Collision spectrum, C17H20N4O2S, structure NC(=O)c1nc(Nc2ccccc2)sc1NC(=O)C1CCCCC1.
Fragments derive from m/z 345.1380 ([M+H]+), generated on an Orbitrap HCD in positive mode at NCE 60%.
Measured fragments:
**Less abundant [5-30%]** 104.049; 136.022; 146.071; 173.017; 190.044; 236.049
**Abundant [30-100%]** 55.054; 83.085
